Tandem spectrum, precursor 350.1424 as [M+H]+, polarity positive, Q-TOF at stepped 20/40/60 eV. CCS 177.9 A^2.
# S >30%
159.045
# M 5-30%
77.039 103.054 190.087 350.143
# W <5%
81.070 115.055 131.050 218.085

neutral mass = 349.1348
diagnostic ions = 77.039 = phenyl
formula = C18H23NO4S
rdbe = 8
smiles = Cc1c(C(=O)N(C)C2CCCCC2S(C)(=O)=O)oc2ccccc12
name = N-(2-methanesulfonylcyclohexyl)-N,3-dimethyl-1-benzofuran-2-carboxamide
